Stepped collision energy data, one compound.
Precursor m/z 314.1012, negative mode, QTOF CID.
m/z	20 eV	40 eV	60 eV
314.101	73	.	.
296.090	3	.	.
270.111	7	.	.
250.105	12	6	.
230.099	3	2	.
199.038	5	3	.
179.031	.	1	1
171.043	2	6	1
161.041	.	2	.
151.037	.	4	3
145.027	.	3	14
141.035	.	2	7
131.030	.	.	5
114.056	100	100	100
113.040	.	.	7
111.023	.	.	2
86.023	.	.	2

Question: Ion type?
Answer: [M-H]-
Question: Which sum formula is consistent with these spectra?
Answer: C15H16F3NO3
Question: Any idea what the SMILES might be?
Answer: O=C(O)C1CCCN1C(=O)CCc1ccc(C(F)(F)F)cc1
